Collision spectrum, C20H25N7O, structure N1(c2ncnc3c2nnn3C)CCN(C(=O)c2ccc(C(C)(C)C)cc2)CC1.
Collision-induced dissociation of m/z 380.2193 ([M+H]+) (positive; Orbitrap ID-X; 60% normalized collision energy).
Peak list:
91.054 (5)
105.070 (7)
118.077 (3)
146.072 (14)
161.096 (100)
